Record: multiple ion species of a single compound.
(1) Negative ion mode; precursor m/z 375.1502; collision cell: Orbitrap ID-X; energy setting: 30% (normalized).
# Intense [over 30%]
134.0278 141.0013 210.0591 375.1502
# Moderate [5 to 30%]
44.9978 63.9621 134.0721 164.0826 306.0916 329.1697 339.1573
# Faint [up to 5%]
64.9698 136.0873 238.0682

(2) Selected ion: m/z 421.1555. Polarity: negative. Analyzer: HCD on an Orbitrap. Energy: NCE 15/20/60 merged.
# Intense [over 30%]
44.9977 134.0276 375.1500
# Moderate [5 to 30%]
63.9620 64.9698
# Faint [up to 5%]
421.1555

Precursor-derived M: 376.1575 from 375.1502 as [M-H]-; 376.1573 from 421.1555 as [M+HCOO]-.
formula	C18H24N4O3S
fragments	from the [M-H]- precursor, 306.0916 C14H16N3O3S-; 210.0591 C10H12NO2S-; 164.0826 C8H10N3O-; 141.0013 C6H5O2S-; 134.0278 C4H8NO2S-
smiles	Cn1cc(CCCNC(=O)c2cccc(S(=O)(=O)N3CCCC3)c2)cn1
